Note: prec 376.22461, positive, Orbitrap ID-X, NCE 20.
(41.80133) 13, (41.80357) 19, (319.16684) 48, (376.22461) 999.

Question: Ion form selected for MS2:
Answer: [M+H]+
Question: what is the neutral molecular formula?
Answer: C21H25N7
Question: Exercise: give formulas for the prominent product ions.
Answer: 319.16684 C18H19N6+
Question: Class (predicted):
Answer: Piperazines
Question: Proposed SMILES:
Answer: Cc1cc(Nc2cc(N3CCN(C)CC3)nc(C=Cc3ccccc3)n2)n[nH]1
